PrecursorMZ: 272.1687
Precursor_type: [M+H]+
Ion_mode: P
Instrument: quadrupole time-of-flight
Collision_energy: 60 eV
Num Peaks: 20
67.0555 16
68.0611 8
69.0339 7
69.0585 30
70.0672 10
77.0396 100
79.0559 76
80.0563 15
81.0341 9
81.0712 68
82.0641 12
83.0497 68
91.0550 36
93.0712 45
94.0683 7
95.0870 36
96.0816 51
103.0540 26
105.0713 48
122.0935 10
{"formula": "C14H25NO2S", "name": "N-(2-methanesulfinylpropyl)-4-oxaspiro[bicyclo[3.2.0]heptane-6,1'-cyclopentan]-7-amine", "smiles": "CC(CNC1C2CCOC2C12CCCC2)S(C)=O"}
